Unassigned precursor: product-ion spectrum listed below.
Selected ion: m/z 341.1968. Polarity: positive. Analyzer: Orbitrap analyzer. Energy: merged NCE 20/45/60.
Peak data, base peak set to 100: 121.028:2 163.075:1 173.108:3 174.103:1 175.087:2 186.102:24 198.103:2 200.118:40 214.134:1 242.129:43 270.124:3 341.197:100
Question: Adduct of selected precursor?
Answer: [M+H]+
Question: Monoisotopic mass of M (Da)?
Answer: 340.1899
Question: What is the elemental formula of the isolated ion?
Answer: C19H25N4O2+
Question: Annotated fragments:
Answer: 242.129 C14H16N3O+; 200.118 C12H14N3+; 186.102 C11H12N3+
Question: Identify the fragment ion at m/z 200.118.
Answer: C12H14N3+
Question: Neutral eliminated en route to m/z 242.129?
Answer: C5H9NO
Question: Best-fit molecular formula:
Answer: C19H24N4O2
Question: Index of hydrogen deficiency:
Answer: 10
Question: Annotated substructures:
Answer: amide, aniline nitrogen, pyridine, morpholine, pyrrolidine
Question: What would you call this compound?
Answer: 2,4-dimethyl-7-[2-(pyrrolidine-1-carbonyl)morpholin-4-yl]-1,8-naphthyridine
Question: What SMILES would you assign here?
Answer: C1CCCN1C(=O)C1CN(c2ccc3c(C)cc(C)nc3n2)CCO1
